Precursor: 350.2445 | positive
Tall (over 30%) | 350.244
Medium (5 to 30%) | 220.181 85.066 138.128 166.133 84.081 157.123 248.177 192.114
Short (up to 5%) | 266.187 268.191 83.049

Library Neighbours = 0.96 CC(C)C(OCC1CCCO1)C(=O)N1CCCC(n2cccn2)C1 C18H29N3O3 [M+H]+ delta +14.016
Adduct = [M+H]+
Candidate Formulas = C19H31N3O3 (+2.0 ppm), C14H32ClN7O (+4.4 ppm), C24H31NO (-9.6 ppm); 17 CHNOPSFCl formulas within 10 ppm
Formula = C19H31N3O3
Diagnostic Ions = 84.081 = tetrahydropyridinium (piperidine type)
Smiles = Cc1cnn(C2CCCN(C(=O)C(OCC3CCCO3)C(C)C)C2)c1
Instrument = Bruker timsTOF Pro 2
Collision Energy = 20/40/60 eV combined
Ccs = 182.1
